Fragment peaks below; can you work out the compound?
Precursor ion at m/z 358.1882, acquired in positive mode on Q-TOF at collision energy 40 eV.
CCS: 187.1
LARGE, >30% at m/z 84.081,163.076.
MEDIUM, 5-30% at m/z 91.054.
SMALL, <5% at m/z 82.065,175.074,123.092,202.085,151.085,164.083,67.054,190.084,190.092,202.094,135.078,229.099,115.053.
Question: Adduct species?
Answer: [M+H]+
Question: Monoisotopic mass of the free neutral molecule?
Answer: 357.1801
Question: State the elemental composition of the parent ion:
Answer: C18H24N5O3+
Question: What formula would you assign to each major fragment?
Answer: 163.076 C10H11O2+; 91.054 C7H7+; 84.081 C5H10N+
Question: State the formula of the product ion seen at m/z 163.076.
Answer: C10H11O2+
Question: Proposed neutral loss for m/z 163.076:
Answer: C8H13N5O
Question: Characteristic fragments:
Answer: 91.054 = benzyl/tropylium; 84.081 = tetrahydropyridinium (piperidine type)
Question: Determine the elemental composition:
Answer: C18H23N5O3
Question: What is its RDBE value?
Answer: 10
Question: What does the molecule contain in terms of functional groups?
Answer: amide, secondary amine, benzene ring, piperidine
Question: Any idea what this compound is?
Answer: N-[2-(2,3-dihydro-1,4-benzodioxin-6-yl)ethyl]-1-(piperidin-4-yl)-1H-1,2,3-triazole-4-carboxamide
Question: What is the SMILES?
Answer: O=C(NCCc1ccc2c(c1)OCCO2)c1cn(C2CCNCC2)nn1
